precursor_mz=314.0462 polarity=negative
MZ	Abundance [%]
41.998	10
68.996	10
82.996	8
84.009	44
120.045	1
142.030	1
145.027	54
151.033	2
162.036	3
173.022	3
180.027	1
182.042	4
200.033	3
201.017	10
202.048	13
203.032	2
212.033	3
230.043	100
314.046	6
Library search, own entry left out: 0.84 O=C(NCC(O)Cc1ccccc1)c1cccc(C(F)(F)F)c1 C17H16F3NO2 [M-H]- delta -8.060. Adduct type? [M-H]-. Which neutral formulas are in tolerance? C8H14FN3O7S (-0.5 ppm), C14H12F3NO2S (-1.9 ppm), C9H15F6NS2 (-4.9 ppm); 30 CHNOPSFCl formulas within 5 ppm. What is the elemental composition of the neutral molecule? C14H12F3NO2S. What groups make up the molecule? amide, alcohol, benzene ring, thiophene, trifluoromethyl. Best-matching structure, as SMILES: O=C(NCC(O)c1cccs1)c1cccc(C(F)(F)F)c1. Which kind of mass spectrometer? Orbitrap ID-X, MSn scans merged into one pseudo-MS2. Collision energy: NCE 20/30/40/60 merged.
